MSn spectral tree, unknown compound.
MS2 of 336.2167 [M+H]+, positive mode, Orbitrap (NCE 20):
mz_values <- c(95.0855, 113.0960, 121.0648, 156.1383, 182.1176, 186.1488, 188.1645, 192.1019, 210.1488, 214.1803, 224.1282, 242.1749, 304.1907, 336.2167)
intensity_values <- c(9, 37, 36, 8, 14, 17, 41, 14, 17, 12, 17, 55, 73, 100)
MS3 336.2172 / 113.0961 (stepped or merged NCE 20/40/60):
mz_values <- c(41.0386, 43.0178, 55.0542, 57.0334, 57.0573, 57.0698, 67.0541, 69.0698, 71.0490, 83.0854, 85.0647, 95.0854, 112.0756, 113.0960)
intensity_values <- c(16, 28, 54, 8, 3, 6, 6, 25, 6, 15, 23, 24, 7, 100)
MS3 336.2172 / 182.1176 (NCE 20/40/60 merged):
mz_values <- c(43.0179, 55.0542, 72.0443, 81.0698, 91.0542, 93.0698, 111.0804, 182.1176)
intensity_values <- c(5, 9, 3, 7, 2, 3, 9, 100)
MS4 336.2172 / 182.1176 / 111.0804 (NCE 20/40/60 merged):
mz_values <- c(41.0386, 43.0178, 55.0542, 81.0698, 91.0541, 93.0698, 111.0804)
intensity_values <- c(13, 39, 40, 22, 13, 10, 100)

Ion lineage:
C19H30NO4+, minus C12H17NO3 gives C7H13O+
C19H30NO4+, minus C9H14O2 gives C10H16NO2+, minus C3H5NO gives C7H11O+
FORMULA: C19H29NO4
SMILES: COCCN(CC1(C)CCOCC1)C(=O)C(C)Oc1ccccc1
